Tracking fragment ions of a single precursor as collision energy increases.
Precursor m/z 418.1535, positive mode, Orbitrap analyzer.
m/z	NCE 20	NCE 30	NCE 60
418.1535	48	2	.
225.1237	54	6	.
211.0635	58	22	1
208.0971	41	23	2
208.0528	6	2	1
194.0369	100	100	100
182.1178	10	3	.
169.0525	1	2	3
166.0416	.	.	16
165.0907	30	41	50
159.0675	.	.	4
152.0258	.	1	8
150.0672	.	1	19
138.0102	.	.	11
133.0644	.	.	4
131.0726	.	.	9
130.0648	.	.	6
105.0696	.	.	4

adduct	[M+H]+
fragments	225.1237 C11H17N2O3+, 211.0635 C10H12ClN2O+, 208.0971 C11H14NO3+, 194.0369 C10H9ClNO+, 182.1178 C10H16NO2+, 166.0416 C9H9ClN+, 165.0907 C10H13O2+, 138.0102 C7H5ClN+
formula	C21H24ClN3O4
smiles	COc1ccc(CCNC(=O)NC2CC(=O)N(c3ccc(Cl)cc3)C2)cc1OC
